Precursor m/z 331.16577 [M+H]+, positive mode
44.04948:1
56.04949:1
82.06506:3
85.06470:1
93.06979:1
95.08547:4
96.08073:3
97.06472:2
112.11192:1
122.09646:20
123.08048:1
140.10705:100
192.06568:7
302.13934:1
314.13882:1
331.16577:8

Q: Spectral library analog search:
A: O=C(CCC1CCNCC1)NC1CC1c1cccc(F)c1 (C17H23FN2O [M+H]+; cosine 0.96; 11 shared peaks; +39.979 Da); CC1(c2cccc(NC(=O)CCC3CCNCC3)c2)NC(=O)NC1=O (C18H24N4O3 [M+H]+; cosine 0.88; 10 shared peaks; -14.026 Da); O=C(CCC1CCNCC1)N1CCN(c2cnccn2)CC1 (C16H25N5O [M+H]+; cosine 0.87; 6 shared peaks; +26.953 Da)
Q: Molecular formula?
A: C18H22N2O4
Q: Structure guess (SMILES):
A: COC(=O)c1cc2cc(NC(=O)CCC3CCNCC3)ccc2o1
Q: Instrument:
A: Orbitrap ID-X
Q: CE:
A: NCE 30
